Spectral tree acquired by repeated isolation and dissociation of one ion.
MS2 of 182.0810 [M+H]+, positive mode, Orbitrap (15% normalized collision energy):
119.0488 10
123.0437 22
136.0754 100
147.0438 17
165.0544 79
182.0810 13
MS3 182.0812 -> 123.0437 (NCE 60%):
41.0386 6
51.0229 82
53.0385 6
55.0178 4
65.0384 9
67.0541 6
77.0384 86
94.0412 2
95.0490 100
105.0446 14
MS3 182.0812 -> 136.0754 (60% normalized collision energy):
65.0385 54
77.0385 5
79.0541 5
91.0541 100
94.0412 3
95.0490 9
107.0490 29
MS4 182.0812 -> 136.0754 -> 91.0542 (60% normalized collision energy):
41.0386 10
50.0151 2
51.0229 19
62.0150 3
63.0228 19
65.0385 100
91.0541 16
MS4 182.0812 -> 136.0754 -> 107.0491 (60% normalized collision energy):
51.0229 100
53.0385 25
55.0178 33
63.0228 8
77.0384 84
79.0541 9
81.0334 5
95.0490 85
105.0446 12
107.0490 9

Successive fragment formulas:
C9H12NO3+ -(C2H5NO)-> C7H7O2+
C9H12NO3+ -(CH2O2)-> C8H10NO+ -(CH3NO)-> C7H7+
C9H12NO3+ -(CH2O2)-> C8H10NO+ -(CH3N)-> C7H7O+
1. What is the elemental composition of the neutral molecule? C9H11NO3
2. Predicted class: Amino acids, peptides, and analogues
3. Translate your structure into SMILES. NC(Cc1ccc(O)cc1)C(=O)O
4. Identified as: L-tyrosine
5. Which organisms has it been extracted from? Caenorhabditis elegans, Vicia faba and others
